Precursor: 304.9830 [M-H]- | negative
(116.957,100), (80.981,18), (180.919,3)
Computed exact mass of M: 305.9900. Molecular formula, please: C10H11ClN2O3S2. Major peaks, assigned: 180.919 C4H2ClO2S2-, 116.957 C4H2ClS-, 80.981 C4HS-. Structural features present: sulfonamide; thiophene; aryl chloride. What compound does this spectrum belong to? 5-chloro-N-[5-(propan-2-yl)-1,2-oxazol-3-yl]thiophene-2-sulfonamide. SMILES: CC(C)c1cc(NS(=O)(=O)c2ccc(Cl)s2)no1. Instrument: Bruker timsTOF Pro 2. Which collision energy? 40 eV. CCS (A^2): 165.4.
